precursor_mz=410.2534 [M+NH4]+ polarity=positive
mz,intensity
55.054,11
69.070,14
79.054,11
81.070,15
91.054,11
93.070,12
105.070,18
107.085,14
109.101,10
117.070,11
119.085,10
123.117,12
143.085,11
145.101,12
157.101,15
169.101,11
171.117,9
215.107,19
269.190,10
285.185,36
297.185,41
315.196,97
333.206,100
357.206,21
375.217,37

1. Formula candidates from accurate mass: C22H32O6 (-0.8 ppm), C17H32F4O5 (+2.5 ppm), C19H33FO7 (-3.7 ppm); 26 CHNOPSFCl formulas within 5 ppm
2. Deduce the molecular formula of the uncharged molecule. C22H32O6
3. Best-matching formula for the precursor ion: C22H36NO6+
4. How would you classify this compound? Lipids and lipid-like molecules > Prenol lipids > Diterpenoids
5. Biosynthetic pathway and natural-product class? Terpenoids; Diterpenoids; Labdane diterpenoids
6. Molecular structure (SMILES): C12(C)CCCC(C)(C)C1C(O)C=C(C=O)C2CCC(=CC(=O)O)COC(C)=O
7. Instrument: Orbitrap ID-X
8. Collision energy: NCE 15/20/60 merged
